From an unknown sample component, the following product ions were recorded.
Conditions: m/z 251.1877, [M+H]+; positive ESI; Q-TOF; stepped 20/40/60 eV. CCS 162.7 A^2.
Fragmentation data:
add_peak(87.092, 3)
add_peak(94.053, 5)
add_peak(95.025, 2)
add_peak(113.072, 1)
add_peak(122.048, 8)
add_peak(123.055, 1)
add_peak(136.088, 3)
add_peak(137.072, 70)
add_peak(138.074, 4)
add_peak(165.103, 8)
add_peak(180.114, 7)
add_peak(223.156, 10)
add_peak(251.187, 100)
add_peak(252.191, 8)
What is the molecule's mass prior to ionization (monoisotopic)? 250.1794
Formula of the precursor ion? C13H23N4O+
Base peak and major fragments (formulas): 223.156 C11H19N4O+, 165.103 C9H13N2O+, 137.072 C7H9N2O+
Identify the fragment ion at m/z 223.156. C11H19N4O+
What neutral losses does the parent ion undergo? C2H4 (ethylene) to 223.156
Which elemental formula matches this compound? C13H22N4O
What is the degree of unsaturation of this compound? 5
functional_groups: amide; secondary amine; piperazine; pyrazole
Tentative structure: CCn1nc(C(C)C)cc1C(=O)N1CCNCC1
